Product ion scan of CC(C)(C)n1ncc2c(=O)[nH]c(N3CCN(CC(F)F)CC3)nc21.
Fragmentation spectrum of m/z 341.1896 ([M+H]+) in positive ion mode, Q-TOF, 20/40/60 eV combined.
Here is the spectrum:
88.056 4
108.062 7
122.072 3
134.036 3
134.078 3
135.031 17
136.052 4
161.047 9
178.073 73
204.089 25
285.128 100
341.190 83
CCS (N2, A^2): 182.1
